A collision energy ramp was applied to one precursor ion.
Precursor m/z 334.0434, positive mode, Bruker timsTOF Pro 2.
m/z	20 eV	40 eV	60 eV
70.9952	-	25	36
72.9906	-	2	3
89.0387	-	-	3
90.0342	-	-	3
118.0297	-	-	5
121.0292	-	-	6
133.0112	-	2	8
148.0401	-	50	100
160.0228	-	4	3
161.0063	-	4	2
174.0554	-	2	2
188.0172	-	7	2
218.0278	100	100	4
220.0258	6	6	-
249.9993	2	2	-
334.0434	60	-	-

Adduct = [M+H]+
Fragments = 218.0278 C11H8NO2S+
Formula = C13H11N5O2S2
Smiles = Nc1nnc(SCc2csc(-c3ccc4c(c3)OCO4)n2)[nH]1
